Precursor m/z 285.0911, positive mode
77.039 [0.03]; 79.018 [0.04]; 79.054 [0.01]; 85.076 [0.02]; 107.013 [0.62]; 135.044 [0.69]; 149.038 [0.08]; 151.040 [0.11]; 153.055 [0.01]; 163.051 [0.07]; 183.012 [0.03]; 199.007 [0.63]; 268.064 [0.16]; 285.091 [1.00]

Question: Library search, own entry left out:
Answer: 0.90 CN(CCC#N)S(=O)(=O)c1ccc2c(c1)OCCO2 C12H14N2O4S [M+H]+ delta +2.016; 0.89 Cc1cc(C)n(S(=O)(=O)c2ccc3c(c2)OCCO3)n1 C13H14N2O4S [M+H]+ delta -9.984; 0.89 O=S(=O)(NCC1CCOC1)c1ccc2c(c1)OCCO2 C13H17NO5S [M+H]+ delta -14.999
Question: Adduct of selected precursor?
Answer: [M+H]+
Question: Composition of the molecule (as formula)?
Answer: C12H16N2O4S
Question: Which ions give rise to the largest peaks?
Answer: 199.007 C8H7O4S+; 135.044 C8H7O2+; 107.013 C6H3O2+
Question: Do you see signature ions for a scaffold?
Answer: 77.039 = phenyl
Question: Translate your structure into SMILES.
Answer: NC1CCN(S(=O)(=O)c2ccc3c(c2)OCCO3)C1
Question: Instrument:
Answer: Bruker timsTOF Pro 2
Question: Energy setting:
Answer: stepped 20/40/60 eV
Question: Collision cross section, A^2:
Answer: 167.1
